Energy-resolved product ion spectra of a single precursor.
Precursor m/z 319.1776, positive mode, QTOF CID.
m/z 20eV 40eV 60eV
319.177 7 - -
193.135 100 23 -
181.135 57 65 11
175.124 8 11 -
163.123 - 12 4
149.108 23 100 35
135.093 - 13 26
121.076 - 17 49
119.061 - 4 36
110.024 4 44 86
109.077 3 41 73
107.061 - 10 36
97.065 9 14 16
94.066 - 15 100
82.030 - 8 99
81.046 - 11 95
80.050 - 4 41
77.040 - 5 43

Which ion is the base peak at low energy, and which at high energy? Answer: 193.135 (C11H17N2O+) and 94.066 (C6H8N+), respectively.
ADDUCT	[M+H]+
FRAGMENTS	193.135 C11H17N2O+; 181.135 C10H17N2O+; 175.124 C11H15N2+; 163.123 C10H15N2+; 149.108 C9H13N2+; 135.093 C8H11N2+; 121.076 C7H9N2+; 119.061 C7H7N2+
FORMULA	C16H22N4O3
SMILES	CCn1cc(C2OCCCC2CNC(=O)c2ocnc2C)cn1
